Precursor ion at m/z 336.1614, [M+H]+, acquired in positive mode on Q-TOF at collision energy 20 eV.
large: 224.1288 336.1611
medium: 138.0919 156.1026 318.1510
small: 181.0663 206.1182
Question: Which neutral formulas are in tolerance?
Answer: C13H25F4NO2S (-0.3 ppm), C18H22FNO4 (+2.5 ppm), C12H24F3NO6 (-4.3 ppm), C8H21ClF3N9 (-5.8 ppm), C11H19F2N7O3 (+7.1 ppm); 40 CHNOPSFCl formulas within 10 ppm
Question: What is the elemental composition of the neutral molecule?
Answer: C18H22FNO4
Question: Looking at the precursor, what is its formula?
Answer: C18H23FNO4+
Question: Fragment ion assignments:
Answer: 318.1510 C18H21FNO3+, 181.0663 C10H10FO2+, 156.1026 C8H14NO2+
Question: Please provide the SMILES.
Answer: O=C(O)C1CC12CCN(C(=O)CCCOc1cccc(F)c1)CC2
Question: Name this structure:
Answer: 6-[4-(3-fluorophenoxy)butanoyl]-6-azaspiro[2.5]octane-1-carboxylic acid
